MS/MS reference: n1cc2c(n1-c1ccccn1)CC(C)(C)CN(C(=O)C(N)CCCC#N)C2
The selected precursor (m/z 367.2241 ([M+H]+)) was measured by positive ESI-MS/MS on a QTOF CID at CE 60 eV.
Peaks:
172.0876:100 = C10H10N3+ | 145.0766:90 = C9H9N2+ | 97.0763:60 = C5H9N2+ | 157.0641:30 | 78.0337:25 = C5H4N+ | 158.0713:25 = C9H8N3+ | 118.0528:23 = C7H6N2+ | 170.0719:16 = C10H8N3+ | 171.0785:14 | 131.0604:14 = C8H7N2+ | 122.0965:13 | 143.0611:12 = C9H7N2+ | 120.0563:11 = C6H6N3+ | 149.1082:10 = C9H13N2+ | 137.1204:9 | 95.0605:8 = C5H7N2+.
Collision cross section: 184.2
